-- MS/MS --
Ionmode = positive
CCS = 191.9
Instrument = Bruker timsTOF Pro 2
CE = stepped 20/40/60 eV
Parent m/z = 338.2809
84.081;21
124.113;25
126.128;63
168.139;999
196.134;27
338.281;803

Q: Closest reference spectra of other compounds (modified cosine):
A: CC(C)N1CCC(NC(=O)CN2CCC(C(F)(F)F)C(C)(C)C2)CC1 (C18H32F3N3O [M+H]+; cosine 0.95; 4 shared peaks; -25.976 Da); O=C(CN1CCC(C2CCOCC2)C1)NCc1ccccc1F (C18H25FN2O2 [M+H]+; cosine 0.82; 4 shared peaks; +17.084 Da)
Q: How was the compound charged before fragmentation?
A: [M+H]+
Q: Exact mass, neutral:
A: 337.2729
Q: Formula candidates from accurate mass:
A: C16H36FN3O3 (-1.3 ppm), C19H35N3O2 (+2.1 ppm), C17H34F3N3 (+9.3 ppm); 8 CHNOPSFCl formulas within 10 ppm
Q: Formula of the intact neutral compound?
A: C19H35N3O2
Q: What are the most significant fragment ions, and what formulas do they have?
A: 168.139 C10H18NO+, 126.128 C8H16N+
Q: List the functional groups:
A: amide, tertiary amine, piperidine
Q: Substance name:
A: 2-{3-oxa-9-azaspiro[5.5]undecan-9-yl}-N-[1-(propan-2-yl)piperidin-4-yl]acetamide
Q: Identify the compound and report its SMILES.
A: CC(C)N1CCC(NC(=O)CN2CCC3(CCOCC3)CC2)CC1
